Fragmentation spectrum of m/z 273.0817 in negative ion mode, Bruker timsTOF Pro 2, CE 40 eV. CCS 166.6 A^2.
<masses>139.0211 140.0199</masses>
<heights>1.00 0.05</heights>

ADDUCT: [M-H]-
FORMULA: C13H14N4OS
GROUPS: amide; thioether; benzene ring
SMILES: NC(=O)c1ccc(CSc2nnc(C3CC3)[nH]2)cc1
